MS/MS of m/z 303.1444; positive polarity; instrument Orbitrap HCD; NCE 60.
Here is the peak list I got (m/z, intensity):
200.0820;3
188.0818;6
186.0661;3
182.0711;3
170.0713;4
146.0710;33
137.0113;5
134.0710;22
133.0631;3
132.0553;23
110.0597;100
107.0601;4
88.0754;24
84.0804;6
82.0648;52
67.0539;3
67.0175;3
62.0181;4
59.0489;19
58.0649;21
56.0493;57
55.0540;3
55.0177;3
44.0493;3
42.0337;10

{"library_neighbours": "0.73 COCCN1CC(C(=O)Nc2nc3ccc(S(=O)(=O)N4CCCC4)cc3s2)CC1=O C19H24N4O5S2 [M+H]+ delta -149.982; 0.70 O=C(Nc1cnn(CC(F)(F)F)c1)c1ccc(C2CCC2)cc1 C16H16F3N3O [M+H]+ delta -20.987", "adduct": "[M+H]+", "neutral_mass": "302.1379", "formula": "C15H18N4O3", "fragments": "146.0710 C8H8N3+; 134.0710 C7H8N3+; 132.0553 C7H6N3+; 110.0597 C6H8NO+; 88.0754 C4H10NO+; 82.0648 C5H8N+; 58.0649 C3H8N+; 56.0493 C3H6N+", "groups": "amide; lactam; methoxy; benzene ring; pyrazole", "smiles": "COCCN1CC(C(=O)Nc2ccc3[nH]ncc3c2)CC1=O"}
